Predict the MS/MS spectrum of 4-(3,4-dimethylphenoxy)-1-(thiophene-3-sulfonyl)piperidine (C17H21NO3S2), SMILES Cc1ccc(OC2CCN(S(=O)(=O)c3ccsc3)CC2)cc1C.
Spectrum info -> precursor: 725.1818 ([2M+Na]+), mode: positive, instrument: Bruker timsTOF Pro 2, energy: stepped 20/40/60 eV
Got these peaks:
S (above 30% of base peak): 374.0859 | M (5-30%): 180.1534 | W (below 5%): 166.1328
Ion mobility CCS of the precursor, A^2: 263.3
